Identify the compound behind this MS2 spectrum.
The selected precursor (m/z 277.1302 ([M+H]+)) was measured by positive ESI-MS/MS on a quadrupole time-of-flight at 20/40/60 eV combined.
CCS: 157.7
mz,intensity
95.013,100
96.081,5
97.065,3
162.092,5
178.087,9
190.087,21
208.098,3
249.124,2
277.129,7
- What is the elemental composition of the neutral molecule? C13H16N4O3
- Best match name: 1-(furan-2-carbonyl)-3-[(1H-1,2,3-triazol-1-yl)methyl]piperidin-3-ol
- Annotated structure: n1(CC2(O)CCCN(C(=O)c3ccco3)C2)ccnn1
